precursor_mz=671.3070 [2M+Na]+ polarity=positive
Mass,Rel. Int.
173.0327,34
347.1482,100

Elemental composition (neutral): C18H20N4O2. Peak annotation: 347.1482 C18H20N4NaO2+, 173.0327 C7H6N2NaO2+. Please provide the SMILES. n1c(C)c(C)[nH]c(=O)c1C(=O)N(CCC)Cc1ccc(C#N)cc1. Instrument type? Bruker timsTOF Pro 2. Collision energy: 40 eV. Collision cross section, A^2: 251.9.
